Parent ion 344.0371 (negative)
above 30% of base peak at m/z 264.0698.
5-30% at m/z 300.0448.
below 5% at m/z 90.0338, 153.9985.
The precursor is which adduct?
[M-H]-
Molecular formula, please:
C14H16ClNO5S
For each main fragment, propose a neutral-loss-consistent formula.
300.0448 C13H15ClNO3S-, 264.0698 C13H14NO3S-
Connectivity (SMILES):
O=C(O)c1ccc(S(=O)(=O)NC2CCOC2C2CC2)cc1Cl
Which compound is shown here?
rac-2-chloro-4-{[(2R,3S)-2-cyclopropyloxolan-3-yl]sulfamoyl}benzoic acid
MS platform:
Bruker timsTOF Pro 2
Which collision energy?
stepped 20/40/60 eV
CCS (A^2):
194.7
